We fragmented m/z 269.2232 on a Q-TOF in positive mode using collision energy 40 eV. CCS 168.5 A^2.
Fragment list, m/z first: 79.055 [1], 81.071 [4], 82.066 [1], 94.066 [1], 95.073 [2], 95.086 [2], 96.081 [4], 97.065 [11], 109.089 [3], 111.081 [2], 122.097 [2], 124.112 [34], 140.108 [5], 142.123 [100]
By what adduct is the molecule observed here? [M+H]+. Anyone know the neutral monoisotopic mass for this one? 268.2151. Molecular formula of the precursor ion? C15H29N2O2+. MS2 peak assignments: 142.123 C8H16NO+; 124.112 C8H14N+; 97.065 C6H9O+. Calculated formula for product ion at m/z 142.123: C8H16NO+. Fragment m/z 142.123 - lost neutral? C7H13NO. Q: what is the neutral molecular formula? C15H28N2O2. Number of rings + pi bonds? 3. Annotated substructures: amide, alcohol, tertiary amine, piperidine. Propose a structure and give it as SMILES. CC(O)C1CCN(CC(=O)N2CCCCCC2)CC1.
